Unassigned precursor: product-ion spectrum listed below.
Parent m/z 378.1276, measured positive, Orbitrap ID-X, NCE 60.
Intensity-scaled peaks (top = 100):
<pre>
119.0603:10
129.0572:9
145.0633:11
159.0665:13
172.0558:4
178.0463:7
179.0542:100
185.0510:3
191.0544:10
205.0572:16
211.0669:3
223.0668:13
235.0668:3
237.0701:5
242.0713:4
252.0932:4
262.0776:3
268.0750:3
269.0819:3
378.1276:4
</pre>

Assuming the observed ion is [M+H]+, M is 378.1276 - 1.0073 = 377.1203 Da.
58 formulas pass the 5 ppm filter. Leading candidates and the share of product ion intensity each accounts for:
C14H19N9S2 -0.4 ppm, 93%
C19H13F2N7 +0.7 ppm, 100%
C16H14F3N7O -2.3 ppm, 97%
C11H17F2N9O2S +2.5 ppm, 97%
Tied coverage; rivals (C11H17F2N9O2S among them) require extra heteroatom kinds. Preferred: C19H13F2N7, +0.7 ppm, RDBE 16.
Given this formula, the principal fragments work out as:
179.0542 C10H7F2N+, loss of C9H7N6
178.0463 C10H6F2N+, loss of C9H8N6
Suggested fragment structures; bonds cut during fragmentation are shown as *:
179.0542 *C(F)(F)c1ccc2ncccc2c1
178.0463 *C(F)(F)c1ccc2ncccc2c1
Which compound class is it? Organoheterocyclic compounds > Quinolines and derivatives
Everything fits Cn1cc(-c2ccc3nnc(C(F)(F)c4ccc5ncccc5c4)n3n2)cn1, a C19H13F2N7 molecule.
